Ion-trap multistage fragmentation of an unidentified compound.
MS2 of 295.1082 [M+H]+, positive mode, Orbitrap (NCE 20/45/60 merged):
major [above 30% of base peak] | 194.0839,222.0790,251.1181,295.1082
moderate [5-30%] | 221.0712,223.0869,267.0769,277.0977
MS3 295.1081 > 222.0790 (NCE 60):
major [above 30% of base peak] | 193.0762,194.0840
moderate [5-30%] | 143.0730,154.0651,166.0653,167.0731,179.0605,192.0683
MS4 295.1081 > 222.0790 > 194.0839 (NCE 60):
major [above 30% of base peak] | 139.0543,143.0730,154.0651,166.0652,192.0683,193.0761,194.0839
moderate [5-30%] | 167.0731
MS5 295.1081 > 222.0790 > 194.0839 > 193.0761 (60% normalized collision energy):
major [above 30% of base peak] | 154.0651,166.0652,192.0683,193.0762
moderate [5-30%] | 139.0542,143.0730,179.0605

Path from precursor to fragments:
C17H15N2O3+ -(C3H5O2)-> C14H10N2O+ -(CO)-> C13H10N2+ -(H)-> C13H9N2+
{"formula": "C17H14N2O3", "smiles": "CCn1cc(C(=O)O)c(=O)c2ccc(-c3ccncc3)cc21", "name": "Rosoxacin"}
